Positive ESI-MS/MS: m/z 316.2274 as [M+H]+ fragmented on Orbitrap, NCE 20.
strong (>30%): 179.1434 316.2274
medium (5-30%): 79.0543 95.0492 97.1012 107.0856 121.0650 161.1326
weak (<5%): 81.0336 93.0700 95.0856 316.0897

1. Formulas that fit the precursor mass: C20H29NO2 (+0.9 ppm), C13H29N7S (-1.2 ppm), C10H27F2N7O2 (+2.2 ppm), C17H30FNO3 (-2.7 ppm), C15H30ClN5 (+3.6 ppm)
2. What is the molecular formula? C20H29NO2
3. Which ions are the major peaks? 179.1434 C12H19O+, 161.1326 C12H17+, 121.0650 C8H9O+, 107.0856 C8H11+, 97.1012 C7H13+, 95.0492 C6H7O+, 81.0336 C5H5O+, 79.0543 C6H7+
4. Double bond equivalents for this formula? 7
5. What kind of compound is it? Benzenoids > Phenols > 1-hydroxy-2-unsubstituted benzenoids
6. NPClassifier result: Alkaloids > Peptide alkaloids > Simple amide alkaloids
7. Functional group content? amide, phenol, benzene ring
8. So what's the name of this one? (2E,4E)-N-[2-(4-hydroxyphenyl)ethyl]dodeca-2,4-dienamide
9. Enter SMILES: CCCCCCCC=CC=CC(=O)NCCc1ccc(O)cc1
